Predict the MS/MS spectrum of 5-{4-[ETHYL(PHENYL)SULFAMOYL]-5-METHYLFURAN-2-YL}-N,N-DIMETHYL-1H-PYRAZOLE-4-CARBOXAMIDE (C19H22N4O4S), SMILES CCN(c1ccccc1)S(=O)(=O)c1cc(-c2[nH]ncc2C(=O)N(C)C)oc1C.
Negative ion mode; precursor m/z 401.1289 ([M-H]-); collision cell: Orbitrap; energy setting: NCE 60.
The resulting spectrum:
moderate [5–30 %]: 64.007, 120.082, 128.038, 136.040, 164.047, 174.068, 202.062, 217.086
major [> 30 %]: 144.033, 145.041, 172.028
